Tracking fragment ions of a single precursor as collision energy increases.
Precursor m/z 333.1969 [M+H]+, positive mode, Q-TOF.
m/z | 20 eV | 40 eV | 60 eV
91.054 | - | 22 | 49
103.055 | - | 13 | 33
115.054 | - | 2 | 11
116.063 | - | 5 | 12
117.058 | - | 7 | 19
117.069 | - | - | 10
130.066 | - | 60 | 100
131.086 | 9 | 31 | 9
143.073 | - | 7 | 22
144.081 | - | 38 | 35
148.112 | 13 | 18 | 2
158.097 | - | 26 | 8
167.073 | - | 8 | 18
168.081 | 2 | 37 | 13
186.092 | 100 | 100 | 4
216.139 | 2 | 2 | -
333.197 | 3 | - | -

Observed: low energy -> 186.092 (C12H12NO+) base peak; high energy -> 130.066 (C9H8N+) base peak.
Question: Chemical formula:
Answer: C22H24N2O
Question: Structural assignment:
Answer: O=C(CCCc1c[nH]c2ccccc12)NCC1(c2ccccc2)CC1
